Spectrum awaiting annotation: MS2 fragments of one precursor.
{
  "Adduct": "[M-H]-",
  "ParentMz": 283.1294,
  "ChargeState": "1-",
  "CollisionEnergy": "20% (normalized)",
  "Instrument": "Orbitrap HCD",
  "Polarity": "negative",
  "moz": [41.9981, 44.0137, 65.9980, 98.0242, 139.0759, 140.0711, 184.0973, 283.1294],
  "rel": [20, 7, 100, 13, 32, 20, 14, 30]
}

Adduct [M-H]- -> M = 283.1294 + 1.0073 = 284.1367 Da
Note: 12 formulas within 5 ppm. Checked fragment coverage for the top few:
C11H22F2N2O2S -1.2 ppm, 52%
C13H20N2O5 -1.9 ppm, 100%
C14H21FN2OS +2.9 ppm, 61%
C12H26FO2PS -3.0 ppm, 16%
C12H23F2O3P +4.9 ppm, 16%
Annotation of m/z 139.0759 as C8H11O2- requires C13H20N2O5; C14H21FN2OS cannot supply it.
Formula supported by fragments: C13H20N2O5, -1.9 ppm, RDBE 5.
How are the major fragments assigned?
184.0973 C9H14NO3-, loss of C4H5NO2
140.0711 C7H10NO2-, loss of C6H9NO3
139.0759 C8H11O2-, loss of C5H8N2O3
98.0242 C4H4NO2-, loss of C9H15NO3
65.9980 C3NO-, loss of C10H19NO4
44.0137 CH2NO-, loss of C12H17NO4
41.9981 CNO-, loss of C12H19NO4; cyanate
Annotation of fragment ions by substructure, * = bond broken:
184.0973 *C(=O)NC(CCO)C1CCOCC1
140.0711 *C(=O)NC(*)C1CCOCC1
98.0242 *c1cc(OC)no1
65.9980 *c1cc(*)on1
Best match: COc1cc(C(=O)NC(CCO)C2CCOCC2)on1 [C13H20N2O5]
